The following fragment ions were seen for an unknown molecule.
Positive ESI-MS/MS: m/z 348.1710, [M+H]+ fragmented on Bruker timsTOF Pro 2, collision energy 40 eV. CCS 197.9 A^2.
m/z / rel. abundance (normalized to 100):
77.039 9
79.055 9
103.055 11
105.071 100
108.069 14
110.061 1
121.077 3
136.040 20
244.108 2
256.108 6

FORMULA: C21H21N3O2
RDBE: 13
GROUPS: amide, aniline nitrogen, benzene ring, pyridine
SMILES: Cc1cc(=O)[nH]cc1C(=O)Nc1ccc(NCCc2ccccc2)cc1
